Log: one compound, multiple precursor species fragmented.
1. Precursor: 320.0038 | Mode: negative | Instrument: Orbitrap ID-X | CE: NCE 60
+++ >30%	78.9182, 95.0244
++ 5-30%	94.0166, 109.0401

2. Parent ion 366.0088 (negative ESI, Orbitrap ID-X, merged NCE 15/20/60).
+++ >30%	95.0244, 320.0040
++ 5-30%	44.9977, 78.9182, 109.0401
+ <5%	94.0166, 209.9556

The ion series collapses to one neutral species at 321.0111 from 320.0038 as [M-H]-, 321.0106 from 366.0088 as [M+HCOO]-.
formula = C13H12BrN3O2
fragments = from the [M-H]- precursor, 109.0401 C5H5N2O-, 95.0244 C4H3N2O-, 94.0166 C4H2N2O-, 78.9182 Br-
smiles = COc1ncc(C(=O)NCc2cccc(Br)c2)cn1
name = N-[(3-BROMOPHENYL)METHYL]-2-METHOXYPYRIMIDINE-5-CARBOXAMIDE
